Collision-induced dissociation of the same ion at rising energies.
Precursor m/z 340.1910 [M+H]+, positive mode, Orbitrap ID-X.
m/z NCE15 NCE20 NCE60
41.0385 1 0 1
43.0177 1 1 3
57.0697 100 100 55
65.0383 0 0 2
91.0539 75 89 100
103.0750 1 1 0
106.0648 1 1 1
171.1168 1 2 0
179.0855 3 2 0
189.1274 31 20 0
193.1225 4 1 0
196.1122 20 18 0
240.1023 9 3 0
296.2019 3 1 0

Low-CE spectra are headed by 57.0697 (C4H9+); high-CE spectra are headed by 91.0539 (C7H7+).
Formula	C21H25NO3
Smiles	CC(C)(C)C(=O)CC(NC(=O)OCc1ccccc1)c1ccccc1
